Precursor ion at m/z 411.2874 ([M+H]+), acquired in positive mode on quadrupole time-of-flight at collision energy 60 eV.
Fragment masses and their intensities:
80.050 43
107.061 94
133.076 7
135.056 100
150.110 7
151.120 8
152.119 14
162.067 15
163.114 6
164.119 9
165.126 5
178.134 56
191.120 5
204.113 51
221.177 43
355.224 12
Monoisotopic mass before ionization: 410.2794. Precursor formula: C23H35N6O+. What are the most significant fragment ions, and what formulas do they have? 178.134 C10H16N3+, 135.056 C7H7N2O+, 107.061 C6H7N2+. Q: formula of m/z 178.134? C10H16N3+. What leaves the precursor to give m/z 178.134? C13H19N3O. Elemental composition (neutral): C23H34N6O. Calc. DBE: 10. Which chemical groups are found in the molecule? amide; aniline nitrogen; piperazine; pyrazole; pyrimidine. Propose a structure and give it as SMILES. CCC(C)n1ncc(C(=O)N2CCN(c3cc(C)nc(C(C)C)n3)CC2)c1C1CC1.
